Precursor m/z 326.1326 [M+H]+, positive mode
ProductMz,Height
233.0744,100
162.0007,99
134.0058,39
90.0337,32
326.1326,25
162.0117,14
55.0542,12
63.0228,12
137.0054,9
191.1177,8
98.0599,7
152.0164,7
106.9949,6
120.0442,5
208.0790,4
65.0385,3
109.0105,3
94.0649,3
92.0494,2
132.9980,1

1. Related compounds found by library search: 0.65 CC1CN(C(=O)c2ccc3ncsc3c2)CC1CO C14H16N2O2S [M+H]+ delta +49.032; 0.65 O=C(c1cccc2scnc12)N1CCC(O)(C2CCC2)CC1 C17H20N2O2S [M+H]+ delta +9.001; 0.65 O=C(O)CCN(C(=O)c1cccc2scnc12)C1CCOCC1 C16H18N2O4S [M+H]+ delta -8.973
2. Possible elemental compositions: C18H19N3OS (+1.4 ppm), C10H23N5O3S2 (+3.4 ppm), C15H17F6N (-3.7 ppm); 22 CHNOPSFCl formulas within 5 ppm
3. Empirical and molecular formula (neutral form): C18H19N3OS
4. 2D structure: O=C(c1ccc(NC(=S)Nc2ccccc2)cc1)N1CCCC1
5. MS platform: Orbitrap ID-X, MSn scans merged into one pseudo-MS2
6. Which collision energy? NCE 20/30/40/60 merged
